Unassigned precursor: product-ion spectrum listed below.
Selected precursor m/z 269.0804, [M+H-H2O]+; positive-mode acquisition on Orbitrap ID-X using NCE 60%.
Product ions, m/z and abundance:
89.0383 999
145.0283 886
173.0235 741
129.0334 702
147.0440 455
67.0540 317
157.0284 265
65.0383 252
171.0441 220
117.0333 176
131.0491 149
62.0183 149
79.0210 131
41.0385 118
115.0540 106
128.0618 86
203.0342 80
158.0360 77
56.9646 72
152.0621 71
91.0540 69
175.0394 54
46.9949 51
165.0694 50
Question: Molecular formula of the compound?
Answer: C16H14O5
Question: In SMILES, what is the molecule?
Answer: CC1(C)OC1COc1c2occc2cc2ccc(=O)oc12
Question: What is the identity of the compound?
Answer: Heraclenin
Question: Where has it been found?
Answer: Prangos uloptera, Ammi majus, Stauranthus perforatus, Phebalium filifolium, among others
